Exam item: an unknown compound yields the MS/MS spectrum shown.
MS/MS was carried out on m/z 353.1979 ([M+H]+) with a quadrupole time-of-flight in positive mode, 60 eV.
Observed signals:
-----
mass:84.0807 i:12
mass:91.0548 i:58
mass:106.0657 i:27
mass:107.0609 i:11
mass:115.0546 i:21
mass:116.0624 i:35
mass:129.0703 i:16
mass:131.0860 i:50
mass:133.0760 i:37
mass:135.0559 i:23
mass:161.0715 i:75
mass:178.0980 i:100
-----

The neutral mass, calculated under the [M+H]+ assumption, is 353.1979 - 1.0073 = 352.1906 Da.
Considering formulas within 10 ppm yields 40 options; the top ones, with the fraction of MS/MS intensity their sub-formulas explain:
C17H25FN4O3 -1.3 ppm, 100%
C20H24N4O2 +2.0 ppm, 100%
C15H25ClN8 +4.4 ppm, 100%
Tied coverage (C20H24N4O2 / C15H25ClN8). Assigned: C20H24N4O2 | +2.0 ppm | RDBE 11
Candidate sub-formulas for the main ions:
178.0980 C9H12N3O+, loss of C11H13NO
161.0715 C9H9N2O+, loss of C11H16N2O
133.0760 C8H9N2+, loss of C12H16N2O2
131.0860 C10H11+, loss of C10H14N4O2
116.0624 C9H8+, loss of C11H17N4O2
106.0657 C7H8N+, loss of C13H17N3O2
91.0548 C7H7+, loss of C13H18N4O2; benzyl/tropylium
Which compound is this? 5-{1-[4-(4-methylphenyl)but-3-enoyl]piperidin-2-yl}-1H-pyrazole-4-carboxamide, C20H24N4O2, SMILES Cc1ccc(C=CCC(=O)N2CCCCC2c2[nH]ncc2C(N)=O)cc1.
